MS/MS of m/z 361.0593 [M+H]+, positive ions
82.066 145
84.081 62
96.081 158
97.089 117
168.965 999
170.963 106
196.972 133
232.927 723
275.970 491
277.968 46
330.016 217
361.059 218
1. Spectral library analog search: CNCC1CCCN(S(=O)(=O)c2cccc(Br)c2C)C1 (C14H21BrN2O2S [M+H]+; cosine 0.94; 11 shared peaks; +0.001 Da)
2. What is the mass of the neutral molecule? 360.0507
3. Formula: C14H21BrN2O2S
4. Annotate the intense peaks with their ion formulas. 330.016 C13H17BrNO2S+, 275.970 C9H11BrNO2S+, 232.927 C7H6BrO2S+, 168.965 C7H6Br+, 96.081 C6H10N+
5. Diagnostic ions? 84.081 = tetrahydropyridinium (piperidine type)
6. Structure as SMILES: CNCC1CCCN(S(=O)(=O)c2cccc(C)c2Br)C1
7. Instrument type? Bruker timsTOF Pro 2
8. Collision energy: 40 eV
9. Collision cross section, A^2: 169.2
